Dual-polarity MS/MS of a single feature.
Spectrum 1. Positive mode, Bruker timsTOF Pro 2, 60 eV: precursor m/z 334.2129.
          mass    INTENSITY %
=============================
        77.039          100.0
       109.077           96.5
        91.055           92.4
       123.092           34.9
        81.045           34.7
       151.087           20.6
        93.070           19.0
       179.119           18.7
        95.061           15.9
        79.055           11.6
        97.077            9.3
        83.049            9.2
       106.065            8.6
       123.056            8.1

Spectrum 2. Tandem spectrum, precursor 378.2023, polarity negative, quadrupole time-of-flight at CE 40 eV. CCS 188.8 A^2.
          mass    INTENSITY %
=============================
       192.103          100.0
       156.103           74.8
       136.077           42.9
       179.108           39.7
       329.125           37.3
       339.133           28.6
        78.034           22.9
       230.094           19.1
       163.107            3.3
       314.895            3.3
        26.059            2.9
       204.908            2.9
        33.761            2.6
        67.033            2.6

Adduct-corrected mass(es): 333.2056 from 334.2129 as [M+H]+, 333.2041 from 378.2023 as [M+HCOO]-.
FORMULA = C18H27N3O3
FRAGMENTS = from the [M+HCOO]- precursor, 192.103 C11H14NO2-; 179.108 C11H15O2-; 156.103 C8H14NO2-; 136.077 C8H10NO-; 78.034 C5H4N-
SMILES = CCn1cc(C2OCCCC2NC(=O)C2CC23CCOCC3)cn1
